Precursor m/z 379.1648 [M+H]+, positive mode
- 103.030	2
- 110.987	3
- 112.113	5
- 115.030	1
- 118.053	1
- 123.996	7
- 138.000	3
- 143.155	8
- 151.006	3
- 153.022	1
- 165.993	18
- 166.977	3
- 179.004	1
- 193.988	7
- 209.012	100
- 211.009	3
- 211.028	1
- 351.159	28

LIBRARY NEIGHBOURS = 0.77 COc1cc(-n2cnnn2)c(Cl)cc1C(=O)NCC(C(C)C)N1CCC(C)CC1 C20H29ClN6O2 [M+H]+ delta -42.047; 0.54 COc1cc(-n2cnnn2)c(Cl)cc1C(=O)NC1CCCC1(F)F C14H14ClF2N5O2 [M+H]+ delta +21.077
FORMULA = C17H23ClN6O2
SMILES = O=C(c1cc(Cl)c(-n2cnnn2)cc1OC)N(C)CC1CCCN(C)C1
INSTRUMENT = Bruker timsTOF Pro 2
COLLISION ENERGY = 20/40/60 eV combined
CCS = 194.6
